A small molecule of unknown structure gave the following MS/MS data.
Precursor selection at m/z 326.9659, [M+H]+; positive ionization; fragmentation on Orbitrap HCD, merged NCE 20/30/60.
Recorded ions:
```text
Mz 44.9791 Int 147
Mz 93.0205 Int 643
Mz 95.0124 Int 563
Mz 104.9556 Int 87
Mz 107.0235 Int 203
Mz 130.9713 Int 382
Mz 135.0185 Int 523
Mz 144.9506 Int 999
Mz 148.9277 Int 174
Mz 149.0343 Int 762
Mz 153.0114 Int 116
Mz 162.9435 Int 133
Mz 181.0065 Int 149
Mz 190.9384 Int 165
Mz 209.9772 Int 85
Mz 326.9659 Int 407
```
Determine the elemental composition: C12H7ClN2O3S2. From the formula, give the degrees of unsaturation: 10. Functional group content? ketone, thioether, furan, thiophene, aryl chloride. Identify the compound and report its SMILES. O=C(CSc1nnc(-c2ccco2)o1)c1ccc(Cl)s1.
